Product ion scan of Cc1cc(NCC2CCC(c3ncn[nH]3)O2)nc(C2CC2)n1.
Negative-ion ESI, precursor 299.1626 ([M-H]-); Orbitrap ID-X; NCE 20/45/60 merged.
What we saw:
# MZ  Rel. Int.
41.0141  4
66.0344  2
68.0251  8
94.0408  5
96.0201  4
108.0565  75
148.0879  12
174.1036  7
281.1521  2
299.1625  100
